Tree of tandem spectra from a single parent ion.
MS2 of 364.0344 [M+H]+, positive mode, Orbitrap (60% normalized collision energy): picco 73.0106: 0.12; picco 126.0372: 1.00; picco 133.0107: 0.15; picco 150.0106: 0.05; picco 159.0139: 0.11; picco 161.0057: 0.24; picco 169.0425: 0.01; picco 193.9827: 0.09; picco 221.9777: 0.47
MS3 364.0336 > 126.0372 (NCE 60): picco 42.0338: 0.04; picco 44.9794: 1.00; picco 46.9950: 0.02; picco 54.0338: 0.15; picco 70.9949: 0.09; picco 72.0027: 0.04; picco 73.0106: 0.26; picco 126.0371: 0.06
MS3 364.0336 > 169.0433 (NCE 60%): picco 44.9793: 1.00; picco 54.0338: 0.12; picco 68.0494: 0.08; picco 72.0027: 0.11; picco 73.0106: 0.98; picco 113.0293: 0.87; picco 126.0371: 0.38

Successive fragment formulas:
C16H15ClN3OS2+ -(C10H7ClN2OS)-> C6H8NS+
C16H15ClN3OS2+ -(C9H6ClNS)-> C7H9N2OS+
1. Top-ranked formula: C16H14ClN3OS2
2. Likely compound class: Azoles / Thiazoles
3. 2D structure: c1(-c2nc(Cl)sc2C(=O)NCCc2nc(C)cs2)ccccc1
